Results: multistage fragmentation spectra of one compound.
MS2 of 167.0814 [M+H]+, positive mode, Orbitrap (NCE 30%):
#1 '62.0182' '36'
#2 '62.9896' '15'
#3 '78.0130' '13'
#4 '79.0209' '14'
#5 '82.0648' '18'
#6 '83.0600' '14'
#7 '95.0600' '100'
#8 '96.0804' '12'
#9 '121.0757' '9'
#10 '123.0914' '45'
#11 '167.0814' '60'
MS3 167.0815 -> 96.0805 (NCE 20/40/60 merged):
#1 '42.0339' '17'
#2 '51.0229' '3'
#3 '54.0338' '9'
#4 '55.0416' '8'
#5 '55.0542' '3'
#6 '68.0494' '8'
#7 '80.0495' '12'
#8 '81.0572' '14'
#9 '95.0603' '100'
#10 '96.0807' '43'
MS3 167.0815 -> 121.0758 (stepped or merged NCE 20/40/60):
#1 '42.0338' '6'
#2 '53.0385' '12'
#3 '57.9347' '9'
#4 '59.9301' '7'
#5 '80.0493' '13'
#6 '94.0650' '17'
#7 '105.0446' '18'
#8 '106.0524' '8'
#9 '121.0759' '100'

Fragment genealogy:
C8H11N2O2+ -(CH2O2)-> C7H9N2+
1. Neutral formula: C8H10N2O2
2. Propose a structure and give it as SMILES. Cn1ncc(C2CC2)c1C(=O)O
